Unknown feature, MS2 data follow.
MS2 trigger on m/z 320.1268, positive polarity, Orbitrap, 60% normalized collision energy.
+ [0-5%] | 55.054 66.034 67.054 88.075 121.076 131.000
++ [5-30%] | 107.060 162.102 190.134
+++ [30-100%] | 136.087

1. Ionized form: [M+H]+
2. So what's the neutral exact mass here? 319.1200
3. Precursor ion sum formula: C15H19ClN5O+
4. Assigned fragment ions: 190.134 C11H16N3+; 162.102 C9H12N3+; 136.087 C7H10N3+; 107.060 C6H7N2+
5. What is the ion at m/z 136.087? C7H10N3+
6. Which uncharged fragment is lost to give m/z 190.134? C4H3ClN2O
7. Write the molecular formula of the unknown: C15H18ClN5O
8. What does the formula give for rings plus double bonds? 9
9. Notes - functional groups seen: aniline nitrogen; piperidine; pyrimidine; aryl chloride
10. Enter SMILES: Cc1cc(N2CCC(Oc3ncc(Cl)cn3)CC2)nc(C)n1
